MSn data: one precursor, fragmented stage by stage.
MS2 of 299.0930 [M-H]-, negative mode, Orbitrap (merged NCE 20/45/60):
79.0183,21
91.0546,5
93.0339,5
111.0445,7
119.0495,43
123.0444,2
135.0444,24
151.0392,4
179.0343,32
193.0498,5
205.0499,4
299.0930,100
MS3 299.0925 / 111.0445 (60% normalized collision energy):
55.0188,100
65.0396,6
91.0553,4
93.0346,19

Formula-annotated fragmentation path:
C17H15O5-, minus C11H8O3 gives C6H7O2-
Elemental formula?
C17H16O5
What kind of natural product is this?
Shikimates and Phenylpropanoids / Flavonoids
Report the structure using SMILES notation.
Cc1c(O)c(C)c2c(c1O)C(=O)CC(c1ccc(O)cc1)O2
Compound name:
Farrerol
Where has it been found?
Rhododendron dauricum, Rhododendron farrerae and others
